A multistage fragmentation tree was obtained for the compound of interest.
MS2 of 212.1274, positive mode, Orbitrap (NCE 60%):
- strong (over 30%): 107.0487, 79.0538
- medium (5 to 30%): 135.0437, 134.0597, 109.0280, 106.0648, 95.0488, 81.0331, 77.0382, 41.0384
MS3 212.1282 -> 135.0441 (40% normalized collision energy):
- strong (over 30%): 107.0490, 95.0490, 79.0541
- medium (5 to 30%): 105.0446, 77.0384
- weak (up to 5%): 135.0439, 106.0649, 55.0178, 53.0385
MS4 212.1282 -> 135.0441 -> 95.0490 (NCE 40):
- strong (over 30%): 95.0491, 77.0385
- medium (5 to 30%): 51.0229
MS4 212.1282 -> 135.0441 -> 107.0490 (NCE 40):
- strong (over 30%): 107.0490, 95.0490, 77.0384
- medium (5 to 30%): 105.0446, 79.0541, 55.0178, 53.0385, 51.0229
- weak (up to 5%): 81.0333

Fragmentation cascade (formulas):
C11H18NO3+ -(C3H11NO)-> C8H7O2+ -(C2O)-> C6H7O+
C11H18NO3+ -(C3H11NO)-> C8H7O2+ -(CO)-> C7H7O+
Question: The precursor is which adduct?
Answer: [M+H]+
Question: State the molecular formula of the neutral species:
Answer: C11H17NO3
Question: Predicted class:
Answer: Benzenoids > Phenols > Benzenediols
Question: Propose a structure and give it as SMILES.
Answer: CC(C)NCC(O)c1ccc(O)c(O)c1
Question: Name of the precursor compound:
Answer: Isoproterenol
